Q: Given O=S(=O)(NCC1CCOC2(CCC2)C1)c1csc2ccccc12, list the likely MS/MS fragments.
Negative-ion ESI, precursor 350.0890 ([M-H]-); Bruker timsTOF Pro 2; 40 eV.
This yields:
> 64.9709=0.11
> 122.0971=0.16
> 124.0760=0.09
> 133.0114=0.46
> 135.0271=0.46
> 147.0142=0.17
> 152.1079=1.00
> 179.9705=0.07
> 188.0519=0.08
> 196.9739=0.11
> 211.9845=0.21
> 216.0740=0.20
> 258.0951=0.10
> 286.1275=0.10
> 322.0588=0.13
> 350.0900=0.29
Ion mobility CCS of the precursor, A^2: 180.8
